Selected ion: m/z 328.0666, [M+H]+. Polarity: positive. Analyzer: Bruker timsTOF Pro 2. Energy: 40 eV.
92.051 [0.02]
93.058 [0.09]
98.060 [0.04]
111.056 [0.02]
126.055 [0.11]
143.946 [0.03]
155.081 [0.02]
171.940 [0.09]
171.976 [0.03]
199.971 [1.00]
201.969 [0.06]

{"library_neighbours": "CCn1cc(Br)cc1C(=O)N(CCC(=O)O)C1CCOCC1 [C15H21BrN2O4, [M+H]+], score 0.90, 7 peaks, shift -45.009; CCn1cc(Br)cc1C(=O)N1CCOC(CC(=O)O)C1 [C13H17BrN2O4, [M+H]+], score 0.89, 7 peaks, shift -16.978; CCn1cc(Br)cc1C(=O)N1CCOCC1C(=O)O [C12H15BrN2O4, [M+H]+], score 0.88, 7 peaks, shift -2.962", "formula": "C13H18BrN3O2", "fragments": "199.971 C7H7BrNO+; 171.940 C5H3BrNO+; 143.946 C4H3BrN+; 126.055 C6H8NO2+; 98.060 C5H8NO+; 93.058 C6H7N+", "smiles": "CCn1cc(Br)cc1C(=O)N1CCOC2CNCC21", "name": "2-[(4aR,7aS)-octahydropyrrolo[3,4-b][1,4]oxazine-4-carbonyl]-4-bromo-1-ethyl-1H-pyrrole"}
